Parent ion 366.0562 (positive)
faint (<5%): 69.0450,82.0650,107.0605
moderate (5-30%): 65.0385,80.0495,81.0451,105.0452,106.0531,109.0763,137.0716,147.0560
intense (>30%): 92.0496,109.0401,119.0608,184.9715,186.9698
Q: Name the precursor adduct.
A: [M+H]+
Q: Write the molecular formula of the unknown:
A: C14H16BrN5O2
Q: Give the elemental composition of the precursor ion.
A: C14H17BrN5O2+
Q: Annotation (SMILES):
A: CC(NC(=O)c1c[nH]nc1C1CCOC1)c1ncc(Br)cn1
Q: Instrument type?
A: Bruker timsTOF Pro 2
Q: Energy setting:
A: 60 eV
Q: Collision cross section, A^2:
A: 174.8
